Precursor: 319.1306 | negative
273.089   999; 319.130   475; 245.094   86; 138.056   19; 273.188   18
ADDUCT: [M-H]-
NEUTRAL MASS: 320.1372
CANDIDATE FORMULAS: C9H20N8O3S (-0.1 ppm), C12H16F4N6 (+1.9 ppm), C16H20N2O5 (+2.0 ppm), C15H25ClO5 (-3.7 ppm); 45 CHNOPSFCl formulas within 10 ppm
FORMULA: C16H20N2O5
FRAGMENTS: 273.089 C14H13N2O4-; 245.094 C13H13N2O3-
SMILES: CCOC(=O)c1cc(NC(=O)C2CCCCC(=O)N2)ccc1O
INSTRUMENT: Bruker timsTOF Pro 2
COLLISION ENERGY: 20 eV
CCS: 183.1
